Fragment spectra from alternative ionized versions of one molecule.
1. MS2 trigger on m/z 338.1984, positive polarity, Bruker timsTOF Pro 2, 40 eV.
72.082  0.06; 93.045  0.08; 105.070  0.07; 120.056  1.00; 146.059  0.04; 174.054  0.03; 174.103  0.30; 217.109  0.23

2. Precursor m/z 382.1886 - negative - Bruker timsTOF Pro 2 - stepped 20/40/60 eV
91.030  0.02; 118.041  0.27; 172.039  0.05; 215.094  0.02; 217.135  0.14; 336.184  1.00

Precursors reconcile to 337.1911 from 338.1984 as [M+H]+, 337.1904 from 382.1886 as [M+HCOO]-.
Which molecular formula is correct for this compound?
C19H23N5O
Assigned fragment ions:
from the [M+HCOO]- precursor, 336.184 C19H22N5O-, 217.135 C13H17N2O-, 118.041 C6H4N3-
Q: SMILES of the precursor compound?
Cc1ccc(CNC(=O)NC(c2nnc3ccccn23)C(C)C)cc1
